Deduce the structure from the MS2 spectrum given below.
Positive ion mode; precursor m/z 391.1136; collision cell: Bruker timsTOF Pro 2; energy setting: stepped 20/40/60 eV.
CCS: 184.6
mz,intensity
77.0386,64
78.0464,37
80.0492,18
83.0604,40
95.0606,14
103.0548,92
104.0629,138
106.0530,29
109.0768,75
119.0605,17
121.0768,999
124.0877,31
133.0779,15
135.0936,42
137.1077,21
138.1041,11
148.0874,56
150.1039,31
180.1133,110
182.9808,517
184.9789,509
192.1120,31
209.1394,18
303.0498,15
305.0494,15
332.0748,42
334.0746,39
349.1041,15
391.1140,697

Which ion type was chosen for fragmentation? [M+H]+. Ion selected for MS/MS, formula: C18H24BrN4O+. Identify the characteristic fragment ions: 77.0386 = phenyl. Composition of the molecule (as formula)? C18H23BrN4O. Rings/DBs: 9. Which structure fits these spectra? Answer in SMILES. CC(=O)NC1CN(Cc2ccc(C)c(Br)c2)CC1c1nccn1C.
